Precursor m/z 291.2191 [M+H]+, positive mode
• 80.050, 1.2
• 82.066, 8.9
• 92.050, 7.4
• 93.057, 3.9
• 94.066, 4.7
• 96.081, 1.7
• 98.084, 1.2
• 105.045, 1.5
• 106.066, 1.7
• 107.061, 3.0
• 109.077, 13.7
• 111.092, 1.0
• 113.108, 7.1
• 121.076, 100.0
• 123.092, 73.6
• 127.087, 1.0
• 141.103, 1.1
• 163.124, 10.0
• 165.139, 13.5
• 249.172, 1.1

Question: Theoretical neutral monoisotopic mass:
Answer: 290.2107
Question: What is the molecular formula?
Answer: C16H26N4O
Question: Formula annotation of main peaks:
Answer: 123.092 C7H11N2+, 121.076 C7H9N2+, 109.077 C6H9N2+
Question: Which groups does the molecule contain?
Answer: lactam, tertiary amine, pyridine, piperazine
Question: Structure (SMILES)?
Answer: CC1C(=O)N(C)CCN1Cc1ccc(N(C)C(C)C)nc1
Question: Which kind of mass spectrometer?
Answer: Bruker timsTOF Pro 2
Question: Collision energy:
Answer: 40 eV
